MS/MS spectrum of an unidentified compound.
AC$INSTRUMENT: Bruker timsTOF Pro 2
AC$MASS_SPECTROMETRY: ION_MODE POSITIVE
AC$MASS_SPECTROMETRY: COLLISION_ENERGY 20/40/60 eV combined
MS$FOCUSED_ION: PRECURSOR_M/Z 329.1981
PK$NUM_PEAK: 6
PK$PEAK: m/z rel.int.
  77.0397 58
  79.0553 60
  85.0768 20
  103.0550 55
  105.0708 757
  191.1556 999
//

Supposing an [M+H]+ ion, M works out to 329.1981 - 1.0073 = 328.1908 Da.
Accurate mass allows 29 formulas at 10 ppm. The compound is C18H24N4O2 (+2.7 ppm, 9 rings plus double bonds).
Explaining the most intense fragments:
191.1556 C12H19N2+, loss of C6H6N2O2
105.0708 C8H9+, loss of C10H16N4O2
103.0550 C8H7+, loss of C10H18N4O2
79.0553 C6H7+, loss of C12H18N4O2
77.0397 C6H5+, loss of C12H20N4O2; phenyl
Matched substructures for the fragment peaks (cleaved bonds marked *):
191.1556 *N1CCN(Cc2cccc(C)c2)CC1
105.0708 *Cc1cccc(C)c1
103.0550 *Cc1cccc(C)c1
79.0553 *c1cccc(*)c1
These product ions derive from Cc1cccc(CN2CCN(C(=O)Nc3c(C)noc3C)CC2)c1, molecular formula C18H24N4O2.
